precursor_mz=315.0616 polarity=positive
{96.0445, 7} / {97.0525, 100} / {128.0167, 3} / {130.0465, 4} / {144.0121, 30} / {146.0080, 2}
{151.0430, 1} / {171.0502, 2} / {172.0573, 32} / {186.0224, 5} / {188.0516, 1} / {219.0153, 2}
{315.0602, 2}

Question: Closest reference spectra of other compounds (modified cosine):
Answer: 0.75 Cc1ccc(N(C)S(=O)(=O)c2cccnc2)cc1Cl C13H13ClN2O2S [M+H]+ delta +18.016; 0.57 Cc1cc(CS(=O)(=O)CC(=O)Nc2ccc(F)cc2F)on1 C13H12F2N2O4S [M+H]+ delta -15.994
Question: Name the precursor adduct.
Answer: [M+H]+
Question: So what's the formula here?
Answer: C13H12F2N2O3S
Question: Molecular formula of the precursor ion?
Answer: C13H13F2N2O3S+
Question: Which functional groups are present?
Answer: amide, benzene ring, aryl fluoride
Question: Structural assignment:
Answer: c1(F)cc(F)ccc1NC(=O)CS(=O)Cc1cc(C)no1
Question: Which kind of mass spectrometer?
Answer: Bruker timsTOF Pro 2
Question: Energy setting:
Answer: 20 eV
Question: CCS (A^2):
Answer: 160.9
